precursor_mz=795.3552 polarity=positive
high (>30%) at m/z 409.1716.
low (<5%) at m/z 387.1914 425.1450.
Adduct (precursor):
[2M+Na]+
So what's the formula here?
C19H25F3N2O3
Instrument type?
Bruker timsTOF Pro 2
Collision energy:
20/40/60 eV combined
CCS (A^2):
265.9
